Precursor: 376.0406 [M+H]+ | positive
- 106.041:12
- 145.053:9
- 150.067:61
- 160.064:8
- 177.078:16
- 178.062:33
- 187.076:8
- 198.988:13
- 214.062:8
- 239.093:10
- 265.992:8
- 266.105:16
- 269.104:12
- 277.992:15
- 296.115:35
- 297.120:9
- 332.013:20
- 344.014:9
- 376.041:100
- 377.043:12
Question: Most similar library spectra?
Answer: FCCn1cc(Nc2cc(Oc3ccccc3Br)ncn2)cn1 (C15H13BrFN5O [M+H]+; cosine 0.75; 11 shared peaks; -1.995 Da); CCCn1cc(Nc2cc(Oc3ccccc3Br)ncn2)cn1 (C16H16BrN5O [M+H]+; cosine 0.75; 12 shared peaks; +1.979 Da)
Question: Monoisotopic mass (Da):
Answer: 375.0331
Question: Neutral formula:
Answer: C15H14BrN5O2
Question: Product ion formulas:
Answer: 332.013 C13H11BrN5O+; 296.115 C15H14N5O2+; 266.105 C14H12N5O+; 145.053 C7H5N4+; 106.041 C5H4N3+
Question: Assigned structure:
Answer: OCCn1cc(Nc2cc(Oc3ccccc3Br)ncn2)cn1
Question: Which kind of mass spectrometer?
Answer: Bruker timsTOF Pro 2
Question: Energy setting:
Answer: 40 eV
Question: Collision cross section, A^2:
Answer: 174.0
